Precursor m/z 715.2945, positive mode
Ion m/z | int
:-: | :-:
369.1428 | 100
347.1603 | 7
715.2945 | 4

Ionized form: [2M+Na]+. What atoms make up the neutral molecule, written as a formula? C18H22N2O5. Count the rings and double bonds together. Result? 9. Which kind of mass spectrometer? Bruker timsTOF Pro 2. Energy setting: 20 eV. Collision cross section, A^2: 253.5.
